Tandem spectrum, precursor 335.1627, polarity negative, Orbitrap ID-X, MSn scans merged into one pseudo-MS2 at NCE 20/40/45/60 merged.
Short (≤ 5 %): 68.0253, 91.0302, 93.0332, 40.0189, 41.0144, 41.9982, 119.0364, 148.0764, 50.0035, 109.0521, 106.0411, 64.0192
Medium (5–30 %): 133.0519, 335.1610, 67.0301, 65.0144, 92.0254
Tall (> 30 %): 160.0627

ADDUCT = [M-H]-
FORMULA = C18H20N6O
GROUPS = amide; benzene ring; pyrazole; pyrimidine
SMILES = C(=O)(NCCNc1cc(-n2cccn2)ncn1)c1ccc(CC)cc1
